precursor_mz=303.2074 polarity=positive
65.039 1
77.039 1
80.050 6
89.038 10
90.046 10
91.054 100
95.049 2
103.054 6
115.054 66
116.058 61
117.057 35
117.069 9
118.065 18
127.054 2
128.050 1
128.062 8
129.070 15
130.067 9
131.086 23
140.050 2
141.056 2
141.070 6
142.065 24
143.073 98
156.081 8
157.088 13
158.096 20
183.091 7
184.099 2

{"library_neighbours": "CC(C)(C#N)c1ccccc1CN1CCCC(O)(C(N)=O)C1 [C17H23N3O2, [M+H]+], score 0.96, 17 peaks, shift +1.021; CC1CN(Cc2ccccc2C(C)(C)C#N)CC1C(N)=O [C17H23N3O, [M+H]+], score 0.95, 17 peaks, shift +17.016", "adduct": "[M+H]+", "neutral_mass": "302.1994", "candidate_formulas": "C18H26N2O2 (+2.3 ppm), C11H23FN8O (+7.4 ppm), C13H24F2N6 (-9.7 ppm); 11 CHNOPSFCl formulas within 10 ppm", "formula": "C18H26N2O2", "precursor_ion": "C18H27N2O2+", "diagnostic_ions": "91.054 = benzyl/tropylium", "smiles": "COCC1CC(OC)CN1Cc1ccccc1C(C)(C)C#N", "name": "2-(2-{[(2S,4R)-4-methoxy-2-(methoxymethyl)pyrrolidin-1-yl]methyl}phenyl)-2-methylpropanenitrile", "instrument": "Bruker timsTOF Pro 2", "collision_energy": "60 eV", "ccs": "167.6"}
